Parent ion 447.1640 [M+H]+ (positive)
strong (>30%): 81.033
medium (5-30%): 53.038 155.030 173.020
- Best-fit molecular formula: C22H21F3N4O3
- Enter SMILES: O=C(NCc1ccco1)c1cc(C2CCN(C(=O)c3cccc(C(F)(F)F)c3)CC2)[nH]n1
- Which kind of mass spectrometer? Orbitrap ID-X
- Which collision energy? NCE 60%
